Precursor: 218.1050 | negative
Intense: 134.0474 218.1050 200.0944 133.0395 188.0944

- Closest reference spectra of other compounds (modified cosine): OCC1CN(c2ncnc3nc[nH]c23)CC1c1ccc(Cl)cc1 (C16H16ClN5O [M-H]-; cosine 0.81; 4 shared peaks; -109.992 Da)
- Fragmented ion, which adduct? [M-H]-
- Which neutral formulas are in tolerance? C10H13N5O (+1.2 ppm), C10H21NS2 (+3.4 ppm), C7H14FN5O2 (-4.0 ppm)
- Top-ranked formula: C10H13N5O
- Formula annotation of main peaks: 200.0944 C10H10N5-, 188.0944 C9H10N5-, 134.0474 C5H4N5-, 133.0395 C5H3N5-
- Natural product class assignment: Alkaloids; Pseudoalkaloids
- Assigned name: trans-Zeatin
- What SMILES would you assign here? CC(=CCNc1ncnc2nc[nH]c12)CO
- Which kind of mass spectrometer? Orbitrap ID-X
- Which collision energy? NCE 30%
